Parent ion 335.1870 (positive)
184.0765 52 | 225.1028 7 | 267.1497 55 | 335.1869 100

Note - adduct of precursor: [M+H]+. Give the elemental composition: C20H22N4O. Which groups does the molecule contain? amide; benzene ring; pyridine; piperidine; imidazole. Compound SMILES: Cc1ccc2nc(C)cc(C(=O)N3CCCC(n4ccnc4)C3)c2c1. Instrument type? Bruker timsTOF Pro 2. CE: 20 eV. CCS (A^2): 185.0.
